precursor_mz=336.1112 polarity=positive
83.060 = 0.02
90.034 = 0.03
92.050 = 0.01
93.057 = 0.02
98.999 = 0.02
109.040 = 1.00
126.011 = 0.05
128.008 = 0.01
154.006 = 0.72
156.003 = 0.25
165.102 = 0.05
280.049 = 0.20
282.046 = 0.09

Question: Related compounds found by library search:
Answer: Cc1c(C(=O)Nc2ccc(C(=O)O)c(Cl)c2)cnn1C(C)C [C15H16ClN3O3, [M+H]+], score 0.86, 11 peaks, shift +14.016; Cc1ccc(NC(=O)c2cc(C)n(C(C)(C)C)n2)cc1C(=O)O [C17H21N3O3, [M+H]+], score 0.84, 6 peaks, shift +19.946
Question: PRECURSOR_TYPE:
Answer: [M+H]+
Question: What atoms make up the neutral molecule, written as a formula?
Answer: C16H18ClN3O3
Question: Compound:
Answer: 4-(1-tert-butyl-5-methyl-1H-pyrazole-3-amido)-2-chlorobenzoic acid
Question: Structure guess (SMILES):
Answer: Cc1cc(C(=O)Nc2ccc(C(=O)O)c(Cl)c2)nn1C(C)(C)C
Question: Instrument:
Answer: Bruker timsTOF Pro 2
Question: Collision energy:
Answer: 20/40/60 eV combined
Question: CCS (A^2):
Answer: 186.7
